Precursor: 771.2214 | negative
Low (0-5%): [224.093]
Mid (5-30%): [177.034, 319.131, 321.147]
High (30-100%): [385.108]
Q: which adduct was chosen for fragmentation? [2M-H]-
What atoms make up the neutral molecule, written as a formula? C16H22N2O7S
Double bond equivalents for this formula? 7
Identify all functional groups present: carboxylic acid; amide; methoxy; sulfonamide; benzene ring
Candidate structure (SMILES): COc1ccc(C(CC(=O)O)NC(=O)CN2CCCS2(=O)=O)cc1OC
Instrument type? Bruker timsTOF Pro 2
Which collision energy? stepped 20/40/60 eV
CCS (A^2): 259.0
